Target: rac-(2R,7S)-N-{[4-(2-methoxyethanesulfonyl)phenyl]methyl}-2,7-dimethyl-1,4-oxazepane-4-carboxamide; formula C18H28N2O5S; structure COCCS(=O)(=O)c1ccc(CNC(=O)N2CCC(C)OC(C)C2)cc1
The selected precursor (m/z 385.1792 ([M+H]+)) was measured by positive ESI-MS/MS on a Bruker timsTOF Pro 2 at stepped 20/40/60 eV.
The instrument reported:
[
70.0656; I=111 C4H8N+
72.0812; I=32 C4H10N+
88.0761; I=356 C4H10NO+
91.0545; I=27 C7H7+
112.1124; I=63 C7H14N+
114.0553; I=111 C5H8NO2+
130.1230; I=999 C7H16NO+
156.1022; I=132 C8H14NO2+
385.1798; I=64 C18H29N2O5S+
]
Ion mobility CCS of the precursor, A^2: 197.8
